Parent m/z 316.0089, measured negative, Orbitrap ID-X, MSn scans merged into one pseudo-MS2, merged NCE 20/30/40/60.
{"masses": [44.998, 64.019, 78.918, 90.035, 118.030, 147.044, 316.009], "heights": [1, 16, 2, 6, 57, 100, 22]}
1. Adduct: [M-H]-
2. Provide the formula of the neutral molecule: C14H12BrN3O
3. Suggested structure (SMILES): c1coc(-c2cc(NCc3ccc(Br)cc3)n[nH]2)c1
4. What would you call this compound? N-(4-bromobenzyl)-N-[3-(2-furyl)-1H-pyrazol-5-yl]amine
